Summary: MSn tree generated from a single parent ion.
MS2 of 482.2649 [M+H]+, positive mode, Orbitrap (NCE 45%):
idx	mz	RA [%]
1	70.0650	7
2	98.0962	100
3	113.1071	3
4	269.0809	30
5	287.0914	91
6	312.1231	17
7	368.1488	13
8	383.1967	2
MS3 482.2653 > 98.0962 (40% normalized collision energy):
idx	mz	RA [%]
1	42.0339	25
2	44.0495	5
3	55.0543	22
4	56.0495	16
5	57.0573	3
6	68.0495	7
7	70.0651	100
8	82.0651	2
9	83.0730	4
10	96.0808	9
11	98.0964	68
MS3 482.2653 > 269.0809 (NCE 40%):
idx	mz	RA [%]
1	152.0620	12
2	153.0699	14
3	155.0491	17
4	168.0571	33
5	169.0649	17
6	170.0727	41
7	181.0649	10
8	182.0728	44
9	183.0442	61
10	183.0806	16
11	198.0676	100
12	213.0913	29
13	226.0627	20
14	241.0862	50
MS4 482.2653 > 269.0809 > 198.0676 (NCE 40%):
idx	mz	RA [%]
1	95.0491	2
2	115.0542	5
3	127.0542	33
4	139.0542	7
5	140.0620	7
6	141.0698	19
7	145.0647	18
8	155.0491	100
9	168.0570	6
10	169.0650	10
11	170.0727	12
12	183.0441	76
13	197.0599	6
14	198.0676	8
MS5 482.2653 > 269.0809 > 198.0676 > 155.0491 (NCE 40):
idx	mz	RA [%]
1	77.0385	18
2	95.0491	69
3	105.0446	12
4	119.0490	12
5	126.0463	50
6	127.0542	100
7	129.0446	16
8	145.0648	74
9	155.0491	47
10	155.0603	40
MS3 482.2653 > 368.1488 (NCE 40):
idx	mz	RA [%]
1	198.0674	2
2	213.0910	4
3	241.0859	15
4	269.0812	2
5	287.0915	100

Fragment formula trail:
C27H36N3O5+ -(C21H24N2O5)-> C6H12N+
C27H36N3O5+ -(C11H23N3O)-> C16H13O4+ -(C3H3O2)-> C13H10O2+ -(C2H3O)-> C11H7O+
C27H36N3O5+ -(C6H14N2)-> C21H22NO5+
Q: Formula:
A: C27H35N3O5
Q: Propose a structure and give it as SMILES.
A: CCC(=O)N1CCOc2c(cc(-c3cc(OC)cc(OC)c3)cc2C(=O)NC2CCCN(C)C2)C1
